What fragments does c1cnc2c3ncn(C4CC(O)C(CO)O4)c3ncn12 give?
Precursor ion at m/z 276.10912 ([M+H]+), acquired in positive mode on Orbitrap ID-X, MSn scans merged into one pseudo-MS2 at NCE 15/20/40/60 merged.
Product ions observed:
**Tall [over 30%]** 160.06176 [C7H6N5+]
**Medium [5 to 30%]** 42.03388	106.03991	81.04468	119.03520	133.05084
**Short [up to 5%]** 52.01819	79.02902
